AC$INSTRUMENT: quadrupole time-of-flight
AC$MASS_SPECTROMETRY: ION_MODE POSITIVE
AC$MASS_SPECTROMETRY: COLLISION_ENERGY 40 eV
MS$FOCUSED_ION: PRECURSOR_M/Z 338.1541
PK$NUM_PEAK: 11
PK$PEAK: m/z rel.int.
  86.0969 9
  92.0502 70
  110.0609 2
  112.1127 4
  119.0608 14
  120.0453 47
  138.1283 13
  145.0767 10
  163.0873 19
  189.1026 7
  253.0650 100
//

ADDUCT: [M+H]+
FORMULA: C16H23N3O3S
SMILES: Cc1cccc(C(=O)NC2CS(=O)(=O)CC2N2CCCCC2)n1
